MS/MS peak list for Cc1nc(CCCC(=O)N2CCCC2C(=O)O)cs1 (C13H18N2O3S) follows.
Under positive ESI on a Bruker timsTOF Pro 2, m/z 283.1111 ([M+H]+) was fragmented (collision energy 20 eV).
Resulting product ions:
LARGE, over 30%: 168.0483 [C8H10NOS+]; 283.1121 [C13H19N2O3S+]. MEDIUM, 5 to 30%: 140.0534 [C7H10NS+]; 186.0588. SMALL, up to 5%: 116.0710 [C5H10NO2+].
